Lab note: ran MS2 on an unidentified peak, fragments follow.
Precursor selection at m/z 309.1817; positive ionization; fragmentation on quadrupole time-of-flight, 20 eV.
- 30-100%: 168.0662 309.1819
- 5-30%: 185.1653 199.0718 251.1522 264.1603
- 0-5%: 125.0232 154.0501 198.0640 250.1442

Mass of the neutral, [M+H]+ basis: 309.1817 - 1.0073 = 308.1744 Da
22 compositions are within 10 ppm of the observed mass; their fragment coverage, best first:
C16H24N2O4 +2.6 ppm, 97%
C9H24N8O2S +0.4 ppm, 75%
C11H25ClN6O2 +5.4 ppm, 71%
C10H25N6O3P +6.0 ppm, 71%
C14H26F2N2OS +3.4 ppm, 43%
With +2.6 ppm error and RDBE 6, C16H24N2O4 fits the fragments better than the alternatives.
Working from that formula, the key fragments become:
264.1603 C15H22NO3+, loss of formamide (or NH3 + CO) (CH3NO)
251.1522 C14H21NO3+, loss of C2H4NO
199.0718 C8H11N2O4+, loss of C8H14
185.1653 C10H21N2O+, loss of C6H4O3
168.0662 C8H10NO3+, loss of C8H15NO
154.0501 C7H8NO3+, loss of C9H17NO
125.0232 C6H5O3+, loss of C10H20N2O
Pieces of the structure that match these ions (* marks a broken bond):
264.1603 *CN(CCC1CCCCC1)Cc1cc(=O)c(O)co1
251.1522 *N(CCC1CCCCC1)Cc1cc(=O)c(O)co1
199.0718 *N(CC(N)=O)Cc1cc(=O)c(O)co1
185.1653 *N(CCC1CCCCC1)CC(N)=O
Result: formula C16H24N2O4, SMILES N(CCC1CCCCC1)(CC(N)=O)Cc1cc(=O)c(O)co1
